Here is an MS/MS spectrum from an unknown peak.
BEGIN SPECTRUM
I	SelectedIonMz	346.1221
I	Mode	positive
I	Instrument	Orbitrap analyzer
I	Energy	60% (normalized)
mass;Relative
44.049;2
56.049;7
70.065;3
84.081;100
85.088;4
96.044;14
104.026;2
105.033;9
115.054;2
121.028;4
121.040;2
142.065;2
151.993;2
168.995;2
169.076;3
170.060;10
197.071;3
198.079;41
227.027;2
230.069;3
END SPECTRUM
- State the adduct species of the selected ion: [M+H]+
- Neutral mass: 345.1147
- Identify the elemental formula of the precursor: C17H20N3O3S+
- Interpreted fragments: 198.079 C12H10N2O+, 105.033 C7H5O+, 85.088 C5H11N+, 84.081 C5H10N+, 70.065 C4H8N+, 56.049 C3H6N+
- m/z 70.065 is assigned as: C4H8N+
- Which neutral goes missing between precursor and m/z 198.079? C5H10NO2S
- Key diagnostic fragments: 105.033 = benzoyl, 84.081 = tetrahydropyridinium (piperidine type)
- Predicted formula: C17H19N3O3S
- how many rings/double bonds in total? 10
- Structural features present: amide, sulfonamide, benzene ring, pyridine, piperidine
- Structure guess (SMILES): O=C(Nc1cccnc1)c1cccc(S(=O)(=O)N2CCCCC2)c1
